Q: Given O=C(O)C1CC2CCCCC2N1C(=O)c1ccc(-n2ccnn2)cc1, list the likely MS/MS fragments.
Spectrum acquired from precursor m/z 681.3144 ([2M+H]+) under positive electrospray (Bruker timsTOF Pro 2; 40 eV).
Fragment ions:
(124.1123 5) C8H14N+, (144.0449 11) C9H6NO+, (172.0506 13) C9H6N3O+, (295.1550 9) C17H19N4O+
(341.1617 100) C18H21N4O3+
